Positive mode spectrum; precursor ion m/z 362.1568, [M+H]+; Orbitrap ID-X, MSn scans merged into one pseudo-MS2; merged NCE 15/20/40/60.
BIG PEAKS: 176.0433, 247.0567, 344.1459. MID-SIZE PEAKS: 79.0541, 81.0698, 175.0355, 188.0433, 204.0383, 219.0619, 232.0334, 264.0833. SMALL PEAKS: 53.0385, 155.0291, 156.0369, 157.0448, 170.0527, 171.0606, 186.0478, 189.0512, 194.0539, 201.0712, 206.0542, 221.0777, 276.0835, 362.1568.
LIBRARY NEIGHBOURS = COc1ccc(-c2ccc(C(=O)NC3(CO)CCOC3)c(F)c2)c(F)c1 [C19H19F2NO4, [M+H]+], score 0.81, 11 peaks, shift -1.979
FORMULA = C20H21F2NO3
PRECURSOR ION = C20H22F2NO3+
FRAGMENTS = 344.1459 C20H20F2NO2+; 247.0567 C14H9F2O2+; 219.0619 C13H9F2O+; 204.0383 C12H6F2O+; 176.0433 C11H6F2+; 175.0355 C11H5F2+; 81.0698 C6H9+; 79.0541 C6H7+
GROUPS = amide; alcohol; methoxy; benzene ring; aryl fluoride
SMILES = COc1ccc(-c2ccc(C(=O)NCCC3(O)CCC3)c(F)c2)c(F)c1
NAME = 2',3-difluoro-N-[2-(1-hydroxycyclobutyl)ethyl]-4'-methoxy-[1,1'-biphenyl]-4-carboxamide
